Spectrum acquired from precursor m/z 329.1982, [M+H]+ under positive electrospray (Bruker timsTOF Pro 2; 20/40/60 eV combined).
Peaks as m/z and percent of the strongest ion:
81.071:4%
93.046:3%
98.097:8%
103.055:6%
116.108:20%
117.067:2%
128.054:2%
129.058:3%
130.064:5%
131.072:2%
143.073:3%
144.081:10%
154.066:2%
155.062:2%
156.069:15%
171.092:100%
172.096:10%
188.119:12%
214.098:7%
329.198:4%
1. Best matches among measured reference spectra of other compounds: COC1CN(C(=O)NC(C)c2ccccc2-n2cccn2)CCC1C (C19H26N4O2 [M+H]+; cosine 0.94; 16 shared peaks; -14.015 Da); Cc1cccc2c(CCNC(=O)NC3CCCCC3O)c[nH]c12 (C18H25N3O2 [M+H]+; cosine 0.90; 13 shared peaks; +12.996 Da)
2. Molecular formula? C18H24N4O2
3. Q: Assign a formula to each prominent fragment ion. 214.098 C12H12N3O+; 188.119 C11H14N3+; 171.092 C11H11N2+; 156.069 C10H8N2+; 130.064 C9H8N+; 116.108 C6H14NO+; 103.055 C8H7+; 98.097 C6H12N+
4. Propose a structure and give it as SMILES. CC(NC(=O)NC1CCCCC1O)c1ccccc1-n1cccn1
5. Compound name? 3-(2-hydroxycyclohexyl)-1-{1-[2-(1H-pyrazol-1-yl)phenyl]ethyl}urea
